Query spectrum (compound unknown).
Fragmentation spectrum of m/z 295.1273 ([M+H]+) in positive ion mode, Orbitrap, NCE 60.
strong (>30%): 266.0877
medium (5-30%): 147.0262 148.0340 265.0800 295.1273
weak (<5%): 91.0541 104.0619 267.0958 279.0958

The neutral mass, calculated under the [M+H]+ assumption, is 295.1273 - 1.0073 = 294.1200 Da.
There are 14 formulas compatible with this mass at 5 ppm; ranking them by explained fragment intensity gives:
C8H16F2N8S +4.6 ppm, 100%
C18H18N2S +3.2 ppm, 98%
C10H14N8O3 +3.9 ppm, 98%
C12H17F3N2O3 +3.0 ppm, 84%
Although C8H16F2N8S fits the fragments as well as C18H18N2S does, the formula is C18H18N2S (+3.2 ppm, RDBE 11).
Interpreting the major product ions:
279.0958 C17H15N2S+, loss of CH4
266.0877 C16H14N2S+, loss of C2H5
265.0800 C16H13N2S+, loss of C2H6
Top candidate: Fatostatin, C18H18N2S, SMILES CCCc1cc(-c2nc(-c3ccc(C)cc3)cs2)ccn1
Q: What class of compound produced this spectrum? Azoles / Thiazoles
